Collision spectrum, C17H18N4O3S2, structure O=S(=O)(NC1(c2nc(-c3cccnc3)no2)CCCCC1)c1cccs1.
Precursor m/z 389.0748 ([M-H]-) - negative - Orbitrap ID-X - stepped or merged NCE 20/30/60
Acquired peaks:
30-100% at m/z 242.031	41.998	389.075.
5-30% at m/z 61.988	63.962	174.956.
0-5% at m/z 178.069.
